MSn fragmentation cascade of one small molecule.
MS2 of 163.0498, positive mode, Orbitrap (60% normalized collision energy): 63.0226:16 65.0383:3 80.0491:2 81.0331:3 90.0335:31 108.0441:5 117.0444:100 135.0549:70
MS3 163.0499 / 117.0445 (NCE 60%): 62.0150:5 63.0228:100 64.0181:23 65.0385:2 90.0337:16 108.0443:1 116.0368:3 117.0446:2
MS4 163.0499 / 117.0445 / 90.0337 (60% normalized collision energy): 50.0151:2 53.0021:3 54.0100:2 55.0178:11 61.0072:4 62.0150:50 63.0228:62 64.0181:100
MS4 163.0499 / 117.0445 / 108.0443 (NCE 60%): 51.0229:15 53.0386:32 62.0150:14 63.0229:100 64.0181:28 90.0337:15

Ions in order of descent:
C8H7N2O2+, minus CH2O2 gives C7H5N2+, minus CHN gives C6H4N+
ADDUCT: [M+H]+
FORMULA: C8H6N2O2
SMILES: O=C(O)c1ccc2cc[nH]c2n1
